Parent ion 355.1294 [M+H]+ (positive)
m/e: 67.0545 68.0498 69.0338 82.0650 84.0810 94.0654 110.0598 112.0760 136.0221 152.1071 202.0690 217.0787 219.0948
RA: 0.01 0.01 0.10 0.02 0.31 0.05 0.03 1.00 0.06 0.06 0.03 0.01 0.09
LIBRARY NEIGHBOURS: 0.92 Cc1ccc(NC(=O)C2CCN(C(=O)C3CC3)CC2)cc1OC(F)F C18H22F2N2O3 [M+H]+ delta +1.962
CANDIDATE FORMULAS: C19H24ClFOS (+0.2 ppm), C10H20FN6O5P (+1.2 ppm), C11H19F5N2O5 (+2.0 ppm), C17H20F2N2O2S (+2.2 ppm), C10H21F3N2O8 (-8.1 ppm); 93 CHNOPSFCl formulas within 10 ppm
FORMULA: C17H20F2N2O2S
PRECURSOR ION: C17H21F2N2O2S+
DIAGNOSTIC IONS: 84.0810 = tetrahydropyridinium (piperidine type)
SMILES: O=C(Nc1ccccc1SC(F)F)C1CCN(C(=O)C2CC2)CC1
INSTRUMENT: Bruker timsTOF Pro 2
COLLISION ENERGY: 40 eV
CCS: 179.6
